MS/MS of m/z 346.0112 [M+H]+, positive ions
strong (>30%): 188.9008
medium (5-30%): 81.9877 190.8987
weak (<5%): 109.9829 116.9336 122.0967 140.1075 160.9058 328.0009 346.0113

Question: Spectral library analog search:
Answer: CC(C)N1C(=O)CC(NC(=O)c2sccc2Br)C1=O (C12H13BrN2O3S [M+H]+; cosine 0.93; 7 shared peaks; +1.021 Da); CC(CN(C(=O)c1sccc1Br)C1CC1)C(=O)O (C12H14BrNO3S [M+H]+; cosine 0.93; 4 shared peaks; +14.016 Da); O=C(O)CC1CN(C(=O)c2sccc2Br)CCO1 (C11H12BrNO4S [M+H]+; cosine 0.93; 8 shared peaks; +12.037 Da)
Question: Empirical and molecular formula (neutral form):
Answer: C13H16BrNO3S
Question: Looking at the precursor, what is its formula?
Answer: C13H17BrNO3S+
Question: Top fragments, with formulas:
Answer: 188.9008 C5H2BrOS+; 160.9058 C4H2BrS+; 140.1075 C8H14NO+; 81.9877 C4H2S+
Question: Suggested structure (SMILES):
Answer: O=C(O)CCC1CCCCN1C(=O)c1sccc1Br
Question: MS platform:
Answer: Bruker timsTOF Pro 2
Question: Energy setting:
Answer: stepped 20/40/60 eV
Question: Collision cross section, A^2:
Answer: 163.0
